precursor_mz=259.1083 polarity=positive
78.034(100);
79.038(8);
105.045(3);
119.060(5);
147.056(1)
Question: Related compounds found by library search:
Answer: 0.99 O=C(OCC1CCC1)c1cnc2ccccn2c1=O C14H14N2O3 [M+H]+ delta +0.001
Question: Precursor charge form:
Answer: [M+H]+
Question: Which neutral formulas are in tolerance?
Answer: C7H14N8OS (-0.4 ppm), C9H17F3N2OS (-1.3 ppm), C14H14N2O3 (+2.3 ppm); 25 CHNOPSFCl formulas within 10 ppm
Question: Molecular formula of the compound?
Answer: C14H14N2O3
Question: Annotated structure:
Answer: C=C(C)CCOC(=O)c1cnc2ccccn2c1=O
Question: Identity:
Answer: 3-methylbut-3-en-1-yl 4-oxo-4H-pyrido[1,2-a]pyrimidine-3-carboxylate
Question: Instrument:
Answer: Bruker timsTOF Pro 2
Question: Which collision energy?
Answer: 60 eV
Question: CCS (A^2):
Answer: 161.7
